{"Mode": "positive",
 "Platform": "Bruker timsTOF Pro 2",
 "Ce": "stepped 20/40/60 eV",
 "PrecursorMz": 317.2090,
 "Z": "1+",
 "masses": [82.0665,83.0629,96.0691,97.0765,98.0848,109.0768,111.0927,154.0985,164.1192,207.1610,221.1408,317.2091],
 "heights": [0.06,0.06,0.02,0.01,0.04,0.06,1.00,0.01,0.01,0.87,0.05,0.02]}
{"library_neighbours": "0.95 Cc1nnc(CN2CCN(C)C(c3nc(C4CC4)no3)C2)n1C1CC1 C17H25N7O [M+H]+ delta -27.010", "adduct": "[M+H]+", "candidate_formulas": "C18H27F3O (+1.0 ppm), C16H24N6O (+1.8 ppm), C15H28F4O2 (-2.6 ppm), C11H24F4N6 (+5.9 ppm), C18H33ClS (+8.1 ppm); 16 CHNOPSFCl formulas within 10 ppm", "formula": "C16H24N6O", "fragments": "207.1610 C11H19N4+; 111.0927 C6H11N2+; 109.0768 C6H9N2+; 83.0629 C4H7N2+; 82.0665 C5H8N+", "rdbe": "8", "groups": "tertiary amine, piperazine, pyrazole", "smiles": "c1cnn(C)c1CCN1CCN(C)C(c2nc(C3CC3)no2)C1"}
